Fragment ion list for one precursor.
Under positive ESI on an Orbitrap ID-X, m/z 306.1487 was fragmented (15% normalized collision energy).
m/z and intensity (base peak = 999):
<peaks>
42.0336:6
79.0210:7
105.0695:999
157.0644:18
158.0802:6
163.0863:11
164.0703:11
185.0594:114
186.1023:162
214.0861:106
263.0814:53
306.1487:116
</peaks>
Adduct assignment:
[M+H]+
Elemental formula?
C20H19NO2
Structural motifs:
amide, benzene ring
What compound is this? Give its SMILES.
c1cc(C)ccc1CNC(=O)COc1cccc2ccccc12
